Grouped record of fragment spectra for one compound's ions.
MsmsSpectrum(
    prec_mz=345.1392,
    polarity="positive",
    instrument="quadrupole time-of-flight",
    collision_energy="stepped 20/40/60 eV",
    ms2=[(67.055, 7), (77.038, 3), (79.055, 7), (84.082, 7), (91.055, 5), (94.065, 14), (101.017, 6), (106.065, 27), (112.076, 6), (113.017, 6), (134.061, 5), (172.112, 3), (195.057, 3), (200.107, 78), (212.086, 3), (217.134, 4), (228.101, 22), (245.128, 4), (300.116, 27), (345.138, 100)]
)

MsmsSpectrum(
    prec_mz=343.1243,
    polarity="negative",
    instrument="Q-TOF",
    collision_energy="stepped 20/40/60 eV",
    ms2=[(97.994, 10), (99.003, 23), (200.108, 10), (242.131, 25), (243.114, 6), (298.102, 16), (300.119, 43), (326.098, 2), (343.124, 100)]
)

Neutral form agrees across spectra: 344.1319 from 345.1392 as [M+H]+; 344.1316 from 343.1243 as [M-H]-.
formula	C17H20N4O2S
fragments	from the [M+H]+ precursor, 300.116 C16H18N3OS+, 228.101 C14H14NO2+, 200.107 C13H14NO+, 106.065 C7H8N+, 94.065 C6H8N+
smiles	NC(=O)C(c1ccccc1)N1CCCC(C(=O)Nc2nccs2)C1
